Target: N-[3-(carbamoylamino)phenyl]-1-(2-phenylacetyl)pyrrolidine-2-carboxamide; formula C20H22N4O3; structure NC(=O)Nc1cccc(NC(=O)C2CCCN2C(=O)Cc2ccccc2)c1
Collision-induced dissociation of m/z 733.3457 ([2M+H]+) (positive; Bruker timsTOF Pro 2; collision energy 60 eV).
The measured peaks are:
[70.0660] 74 (C4H8N+); [91.0550] 6 (C7H7+)
[188.1074] 100 (C12H14NO+); [216.1029] 12 (C13H14NO2+)
Ion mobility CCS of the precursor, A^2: 260.2
